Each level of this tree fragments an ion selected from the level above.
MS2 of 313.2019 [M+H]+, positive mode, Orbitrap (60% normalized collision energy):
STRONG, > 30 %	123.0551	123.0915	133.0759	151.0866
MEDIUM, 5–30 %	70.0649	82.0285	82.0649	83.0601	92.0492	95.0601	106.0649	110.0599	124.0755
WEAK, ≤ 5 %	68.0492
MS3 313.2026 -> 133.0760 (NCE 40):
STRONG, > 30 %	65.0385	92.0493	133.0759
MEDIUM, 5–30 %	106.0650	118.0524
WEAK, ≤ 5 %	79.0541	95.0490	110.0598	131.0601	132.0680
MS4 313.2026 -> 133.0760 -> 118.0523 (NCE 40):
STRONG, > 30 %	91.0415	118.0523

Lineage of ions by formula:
C18H25N4O+ -(C10H16N2O)-> C8H9N2+ -(CH3)-> C7H6N2+
From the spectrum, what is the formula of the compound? C18H24N4O
Suggested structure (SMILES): CC(C)c1nn(C)cc1C(=O)N1CC(N)C(c2ccccc2)C1
What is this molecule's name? (3S,4R)-1-[1-methyl-3-(propan-2-yl)-1H-pyrazole-4-carbonyl]-4-phenylpyrrolidin-3-amine
